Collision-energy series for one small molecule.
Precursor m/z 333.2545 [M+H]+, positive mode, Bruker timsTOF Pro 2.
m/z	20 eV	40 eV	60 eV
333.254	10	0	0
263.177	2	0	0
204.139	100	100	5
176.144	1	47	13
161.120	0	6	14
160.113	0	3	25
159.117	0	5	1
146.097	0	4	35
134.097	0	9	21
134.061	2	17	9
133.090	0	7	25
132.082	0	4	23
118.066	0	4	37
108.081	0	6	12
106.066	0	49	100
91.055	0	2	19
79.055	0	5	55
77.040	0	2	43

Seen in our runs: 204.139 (C13H18NO+) tops the low-energy scan, 106.066 (C7H8N+) tops the high-energy scan.
{"fragments": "204.139 C13H18NO+, 176.144 C12H18N+, 161.120 C11H15N+, 160.113 C11H14N+, 146.097 C10H12N+, 134.097 C9H12N+, 134.061 C8H8NO+, 133.090 C9H11N+", "formula": "C20H32N2O2", "smiles": "CC(Nc1cccc(C(=O)NC(C)C2CCCOC2)c1C)C(C)C", "name": "2-methyl-3-[(3-methylbutan-2-yl)amino]-N-[1-(oxan-3-yl)ethyl]benzamide"}
